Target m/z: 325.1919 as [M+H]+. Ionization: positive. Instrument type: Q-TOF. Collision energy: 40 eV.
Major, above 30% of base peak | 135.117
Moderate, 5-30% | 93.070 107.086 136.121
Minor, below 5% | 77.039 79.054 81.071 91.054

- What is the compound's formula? C20H24N2O2
- What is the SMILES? C12CC3CC(C1)CC(NC(=O)c1ccc4c(c1)CCC(=O)N4)(C3)C2
